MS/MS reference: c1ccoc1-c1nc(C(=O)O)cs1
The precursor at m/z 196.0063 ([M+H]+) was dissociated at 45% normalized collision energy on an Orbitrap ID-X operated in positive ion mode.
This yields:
50.0136:3 56.9791:8 106.0284:100 122.0056:3[C6H4NS+] 150.0006:10[C7H4NOS+] 168.0113:3[C7H6NO2S+] 196.0061:29[C8H6NO3S+]
